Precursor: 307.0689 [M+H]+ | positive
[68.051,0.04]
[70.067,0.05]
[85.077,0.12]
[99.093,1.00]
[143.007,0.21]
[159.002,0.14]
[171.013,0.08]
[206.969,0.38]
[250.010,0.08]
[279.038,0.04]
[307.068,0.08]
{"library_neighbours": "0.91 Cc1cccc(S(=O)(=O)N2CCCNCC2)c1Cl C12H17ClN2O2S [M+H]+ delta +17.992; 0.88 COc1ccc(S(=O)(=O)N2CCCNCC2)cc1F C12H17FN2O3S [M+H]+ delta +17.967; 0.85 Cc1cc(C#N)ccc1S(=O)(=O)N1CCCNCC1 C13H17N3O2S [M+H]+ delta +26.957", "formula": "C12H16ClFN2O2S", "smiles": "C1CN(S(=O)(=O)c2cc(C)c(F)cc2Cl)CCCN1", "instrument": "Bruker timsTOF Pro 2", "collision_energy": "40 eV", "ccs": "165.5"}
